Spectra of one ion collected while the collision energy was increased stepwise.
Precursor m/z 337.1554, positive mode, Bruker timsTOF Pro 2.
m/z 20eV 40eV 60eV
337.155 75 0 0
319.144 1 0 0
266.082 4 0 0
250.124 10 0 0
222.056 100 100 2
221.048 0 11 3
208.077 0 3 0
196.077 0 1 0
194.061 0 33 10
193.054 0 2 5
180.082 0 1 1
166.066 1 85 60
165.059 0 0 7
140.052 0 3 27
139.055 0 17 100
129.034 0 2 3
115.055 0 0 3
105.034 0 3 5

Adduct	[M+H]+
Formula	C20H20N2O3
Smiles	CC1(C)CN(C(=O)c2ccc3noc(-c4ccccc4)c3c2)CCO1
Name	5-(2,2-dimethylmorpholine-4-carbonyl)-3-phenyl-2,1-benzoxazole
